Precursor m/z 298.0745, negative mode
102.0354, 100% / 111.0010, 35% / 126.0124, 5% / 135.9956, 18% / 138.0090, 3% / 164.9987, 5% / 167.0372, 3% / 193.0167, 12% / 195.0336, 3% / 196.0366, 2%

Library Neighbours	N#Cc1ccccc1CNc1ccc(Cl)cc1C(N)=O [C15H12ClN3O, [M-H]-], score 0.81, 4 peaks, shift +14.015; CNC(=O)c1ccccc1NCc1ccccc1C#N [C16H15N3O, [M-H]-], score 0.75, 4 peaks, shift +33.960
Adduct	[M-H]-
Candidate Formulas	C16H14ClN3O (-2.6 ppm), C10H19Cl2N3O3 (+4.8 ppm), C10H18FNO6S (-7.1 ppm); 36 CHNOPSFCl formulas within 10 ppm
Formula	C16H14ClN3O
Precursor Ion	C16H13ClN3O-
Smiles	CNC(=O)c1cc(Cl)ccc1NCc1ccccc1C#N
Instrument	Bruker timsTOF Pro 2
Collision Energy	40 eV
Ccs	171.0
